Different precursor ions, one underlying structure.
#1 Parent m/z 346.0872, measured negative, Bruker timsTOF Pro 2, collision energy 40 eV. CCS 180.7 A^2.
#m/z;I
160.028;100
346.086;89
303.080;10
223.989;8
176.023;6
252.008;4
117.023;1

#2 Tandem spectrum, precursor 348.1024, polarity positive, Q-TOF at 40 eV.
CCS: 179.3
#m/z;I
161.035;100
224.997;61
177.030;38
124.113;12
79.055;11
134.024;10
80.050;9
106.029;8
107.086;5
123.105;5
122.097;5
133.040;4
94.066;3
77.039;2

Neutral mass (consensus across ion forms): 347.0945 from 346.0872 as [M-H]-; 347.0951 from 348.1024 as [M+H]+
Formula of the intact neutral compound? C16H17N3O4S
Give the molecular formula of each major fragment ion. from the [M-H]- precursor, 252.008 C9H6N3O4S-; 160.028 C8H4N2O2-
Canonical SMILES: O=c1[nH]c(=O)c2cc(S(=O)(=O)N3CC4C5CCC(C5)C43)ccc2[nH]1
